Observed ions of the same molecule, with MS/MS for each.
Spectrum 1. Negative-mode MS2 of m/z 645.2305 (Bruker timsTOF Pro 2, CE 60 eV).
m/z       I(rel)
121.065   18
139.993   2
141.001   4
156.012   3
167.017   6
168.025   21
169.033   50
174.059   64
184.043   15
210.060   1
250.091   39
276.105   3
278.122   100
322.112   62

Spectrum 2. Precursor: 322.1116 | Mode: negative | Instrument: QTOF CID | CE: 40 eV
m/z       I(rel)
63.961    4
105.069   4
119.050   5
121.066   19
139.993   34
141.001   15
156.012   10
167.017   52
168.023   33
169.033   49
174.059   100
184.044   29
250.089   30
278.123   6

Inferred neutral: 323.1189 from 645.2305 as [2M-H]-; 323.1189 from 322.1116 as [M-H]-
Formula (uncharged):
C16H21NO4S
For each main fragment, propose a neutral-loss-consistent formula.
from the [2M-H]- precursor, 322.112 C16H20NO4S-; 278.122 C15H20NO2S-; 250.091 C13H16NO2S-; 174.059 C7H12NO2S-; 169.033 C8H9O2S-
What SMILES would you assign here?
CC1=C(C)CN(S(=O)(=O)c2ccc(CCC(=O)O)cc2)CC1
